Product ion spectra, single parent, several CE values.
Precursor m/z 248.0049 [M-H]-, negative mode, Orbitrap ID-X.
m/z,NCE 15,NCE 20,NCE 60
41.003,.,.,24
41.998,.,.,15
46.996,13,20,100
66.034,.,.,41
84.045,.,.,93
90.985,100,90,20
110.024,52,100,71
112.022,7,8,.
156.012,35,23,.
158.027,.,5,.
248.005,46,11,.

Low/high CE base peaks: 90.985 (C2H3O2S-) / 46.996 (CH3S-).
Fragments: 156.012 C6H6NO2S-; 110.024 C5H4NO2-; 90.985 C2H3O2S-; 84.045 C4H6NO-; 66.034 C4H4N-; 46.996 CH3S-; 41.998 CNO-; 41.003 C2HO-
Formula: C8H11NO4S2
Smiles: O=C(O)CSCC(=O)NC1CCSC1=O
Name: Erdosteine
